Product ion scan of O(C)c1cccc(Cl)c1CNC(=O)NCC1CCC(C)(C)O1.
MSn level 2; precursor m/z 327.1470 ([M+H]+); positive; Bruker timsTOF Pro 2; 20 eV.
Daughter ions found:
strong (>30%): 130.1231 [C7H16NO+]
medium (5-30%): 95.0860 [C7H11+] 155.0262 [C8H8ClO+] 327.1472 [C16H24ClN2O3+]
weak (<5%): 112.1125 [C7H14N+] 172.0528 [C8H11ClNO+]
